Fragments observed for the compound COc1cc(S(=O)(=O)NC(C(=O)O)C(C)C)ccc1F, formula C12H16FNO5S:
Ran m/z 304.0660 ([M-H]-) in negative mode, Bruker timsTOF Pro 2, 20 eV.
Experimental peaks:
Tall (over 30%): 189.002 [C7H6FO3S-]	304.066 [C12H15FNO5S-]	204.013 [C7H7FNO3S-]. Medium (5 to 30%): 125.041 [C7H6FO-].
Ion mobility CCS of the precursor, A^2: 160.6
